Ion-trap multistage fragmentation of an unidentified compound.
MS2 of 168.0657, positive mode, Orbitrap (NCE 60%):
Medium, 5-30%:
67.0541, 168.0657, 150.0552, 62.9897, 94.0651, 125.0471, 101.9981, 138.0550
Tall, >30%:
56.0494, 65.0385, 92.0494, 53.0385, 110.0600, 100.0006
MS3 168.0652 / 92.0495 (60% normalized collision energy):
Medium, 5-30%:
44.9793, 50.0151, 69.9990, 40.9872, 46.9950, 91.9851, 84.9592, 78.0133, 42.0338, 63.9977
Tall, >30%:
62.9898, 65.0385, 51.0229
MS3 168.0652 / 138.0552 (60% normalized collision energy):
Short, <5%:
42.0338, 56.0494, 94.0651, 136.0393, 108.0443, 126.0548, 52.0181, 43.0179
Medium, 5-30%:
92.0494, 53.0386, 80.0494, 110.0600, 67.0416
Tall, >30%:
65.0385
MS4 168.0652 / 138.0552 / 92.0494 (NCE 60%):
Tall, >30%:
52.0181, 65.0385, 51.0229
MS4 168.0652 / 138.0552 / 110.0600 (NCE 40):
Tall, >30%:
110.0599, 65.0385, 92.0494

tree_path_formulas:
C8H10NO3+, minus C2H4O3 gives C6H6N+
C8H10NO3+, minus CH2O gives C7H8NO2+, minus CH2O2 gives C6H6N+
C8H10NO3+, minus CH2O gives C7H8NO2+, minus CO gives C6H8NO+
Q: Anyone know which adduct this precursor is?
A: [M+H]+
Q: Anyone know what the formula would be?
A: C8H9NO3
Q: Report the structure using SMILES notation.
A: Cc1ccc(C(=O)O)c(=O)n1C
